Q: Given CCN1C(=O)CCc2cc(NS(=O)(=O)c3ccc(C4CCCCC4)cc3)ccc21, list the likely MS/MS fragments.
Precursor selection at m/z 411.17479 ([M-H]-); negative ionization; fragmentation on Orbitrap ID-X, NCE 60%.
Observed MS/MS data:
productMz <- c(223.07892, 382.13522, 411.17444, 318.17282, 354.14029, 189.10240, 157.10144, 63.96188)
I <- c(100, 17, 14, 9, 7, 3, 3, 2)
